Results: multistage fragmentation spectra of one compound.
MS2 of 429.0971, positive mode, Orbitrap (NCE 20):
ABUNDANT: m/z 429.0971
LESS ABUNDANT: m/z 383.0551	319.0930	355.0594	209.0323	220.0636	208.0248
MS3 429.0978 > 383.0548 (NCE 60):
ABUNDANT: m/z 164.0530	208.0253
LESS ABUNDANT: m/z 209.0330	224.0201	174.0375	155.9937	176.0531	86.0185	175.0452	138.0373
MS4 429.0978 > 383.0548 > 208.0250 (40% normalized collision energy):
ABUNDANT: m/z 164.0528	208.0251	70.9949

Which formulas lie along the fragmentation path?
C18H25N2O4S3+ -(C2H6O)-> C16H19N2O3S3+ -(C6H9NO3S)-> C10H10NS2+
1. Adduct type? [M+H]+
2. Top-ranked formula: C18H24N2O4S3
3. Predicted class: Piperidines / Piperidinecarboxylic acids and derivatives
4. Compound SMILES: CCOC(=O)C1CCCN(S(=O)(=O)c2cc(-c3nc(C)c(C)s3)sc2C)C1
5. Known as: ETHYL 1-{[5-(4,5-DIMETHYL-1,3-THIAZOL-2-YL)-2-METHYLTHIOPHEN-3-YL]SULFONYL}PIPERIDINE-3-CARBOXYLATE
